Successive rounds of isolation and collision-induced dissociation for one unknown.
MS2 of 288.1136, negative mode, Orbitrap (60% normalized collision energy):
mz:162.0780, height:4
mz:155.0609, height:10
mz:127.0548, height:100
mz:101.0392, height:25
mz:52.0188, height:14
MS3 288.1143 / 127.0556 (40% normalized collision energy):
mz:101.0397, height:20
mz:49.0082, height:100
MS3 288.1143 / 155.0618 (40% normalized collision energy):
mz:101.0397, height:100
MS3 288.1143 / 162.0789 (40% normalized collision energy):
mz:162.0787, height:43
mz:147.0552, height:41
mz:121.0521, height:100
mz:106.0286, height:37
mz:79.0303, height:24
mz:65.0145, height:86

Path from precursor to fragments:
C18H14N3O-, minus C8H7NO gives C10H7N2-
adduct: [M-H]-
formula: C18H15N3O
smiles: O=C(NCc1ccccc1)c1cnnc(-c2ccccc2)c1
